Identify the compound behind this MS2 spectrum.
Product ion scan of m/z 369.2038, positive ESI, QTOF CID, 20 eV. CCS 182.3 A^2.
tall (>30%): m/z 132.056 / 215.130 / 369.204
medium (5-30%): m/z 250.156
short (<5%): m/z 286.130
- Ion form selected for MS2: [M+H]+
- Deduce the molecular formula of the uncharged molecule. C19H24N6O2
- Substructures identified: tertiary amine; piperidine; imidazole
- Molecular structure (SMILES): c1nccn2c(CN3CCCCC3c3nnc(C4CCOCC4)o3)cnc12
